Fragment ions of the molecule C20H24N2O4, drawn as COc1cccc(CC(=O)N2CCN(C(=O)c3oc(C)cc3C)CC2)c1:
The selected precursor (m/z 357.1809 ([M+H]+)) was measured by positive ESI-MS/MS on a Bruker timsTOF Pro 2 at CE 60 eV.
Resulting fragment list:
TALL: 123.0443
MEDIUM: 77.0386 91.0543 121.0649
SHORT: 65.0387 67.0546 78.0465
Ion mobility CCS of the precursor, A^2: 178.7
